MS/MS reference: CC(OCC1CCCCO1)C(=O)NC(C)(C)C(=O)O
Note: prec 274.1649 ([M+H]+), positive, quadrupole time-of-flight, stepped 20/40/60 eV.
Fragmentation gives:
#1 77.039 [5] = C6H5+
#2 79.055 [19] = C6H7+
#3 81.070 [60] = C6H9+
#4 84.081 [7] = C5H10N+
#5 86.060 [5] = C4H8NO+
#6 97.065 [3] = C6H9O+
#7 99.081 [100] = C6H11O+
#8 104.072 [6] = C4H10NO2+
#9 130.087 [11] = C6H12NO2+
#10 143.108 [82] = C8H15O2+
#11 158.082 [3] = C7H12NO3+
#12 176.093 [5] = C7H14NO4+
#13 228.160 [25] = C12H22NO3+
#14 233.083 [2]
#15 256.155 [6] = C13H22NO4+
#16 274.166 [24] = C13H24NO5+
